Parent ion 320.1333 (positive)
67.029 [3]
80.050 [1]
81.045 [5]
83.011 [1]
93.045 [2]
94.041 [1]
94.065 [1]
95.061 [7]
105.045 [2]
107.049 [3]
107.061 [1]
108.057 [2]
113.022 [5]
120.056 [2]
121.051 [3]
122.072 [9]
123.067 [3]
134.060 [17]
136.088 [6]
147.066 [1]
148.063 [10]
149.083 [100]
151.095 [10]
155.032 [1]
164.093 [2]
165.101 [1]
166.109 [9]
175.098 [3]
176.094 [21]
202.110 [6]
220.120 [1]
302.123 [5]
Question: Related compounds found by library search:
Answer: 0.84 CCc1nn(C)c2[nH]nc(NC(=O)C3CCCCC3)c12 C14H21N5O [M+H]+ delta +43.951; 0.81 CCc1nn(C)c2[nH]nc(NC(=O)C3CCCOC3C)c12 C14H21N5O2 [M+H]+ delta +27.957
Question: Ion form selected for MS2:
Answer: [M+H]+
Question: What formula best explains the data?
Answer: C12H16F3N5O2
Question: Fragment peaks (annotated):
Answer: 302.123 C12H15F3N5O+; 176.094 C8H10N5+; 166.109 C7H12N5+; 121.051 C5H5N4+; 113.022 C3H4F3O+
Question: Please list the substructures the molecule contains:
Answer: amide, pyrazole, trifluoromethyl
Question: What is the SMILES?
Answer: CCc1nn(C)c2[nH]nc(NC(=O)CCOCC(F)(F)F)c12
Question: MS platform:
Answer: Bruker timsTOF Pro 2
Question: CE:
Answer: 40 eV
Question: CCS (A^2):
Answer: 170.3
